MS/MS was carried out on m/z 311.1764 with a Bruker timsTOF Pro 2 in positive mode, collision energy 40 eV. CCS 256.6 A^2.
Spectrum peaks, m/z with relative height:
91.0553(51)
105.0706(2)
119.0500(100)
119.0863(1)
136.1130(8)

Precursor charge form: [M+H]+. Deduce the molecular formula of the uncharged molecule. C19H22N2O2. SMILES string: Cc1ccc(C(=O)NCC(=O)NCCCc2ccccc2)cc1.
